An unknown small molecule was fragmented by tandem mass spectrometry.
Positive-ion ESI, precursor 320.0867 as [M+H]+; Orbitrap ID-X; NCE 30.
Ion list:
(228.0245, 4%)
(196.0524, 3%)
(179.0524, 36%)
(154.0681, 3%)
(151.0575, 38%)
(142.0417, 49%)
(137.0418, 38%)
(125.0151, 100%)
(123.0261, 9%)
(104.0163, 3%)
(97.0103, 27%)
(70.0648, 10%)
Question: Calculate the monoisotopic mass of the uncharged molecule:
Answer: 319.0798
Question: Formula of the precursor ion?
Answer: C17H19ClNOS+
Question: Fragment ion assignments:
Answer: 228.0245 C10H11ClNOS+; 179.0524 C10H11OS+; 151.0575 C9H11S+; 142.0417 C7H9ClN+; 137.0418 C8H9S+; 125.0151 C7H6Cl+; 123.0261 C7H7S+; 70.0648 C4H8N+
Question: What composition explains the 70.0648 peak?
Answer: C4H8N+
Question: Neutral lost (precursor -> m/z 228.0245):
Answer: C7H8
Question: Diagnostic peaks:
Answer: 125.0151 = chlorobenzyl
Question: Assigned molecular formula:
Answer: C17H18ClNOS
Question: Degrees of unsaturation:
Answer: 9
Question: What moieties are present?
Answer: amide; thioether; benzene ring; aryl chloride
Question: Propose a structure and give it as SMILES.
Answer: Cc1ccc(SCCC(=O)NCc2ccccc2Cl)cc1
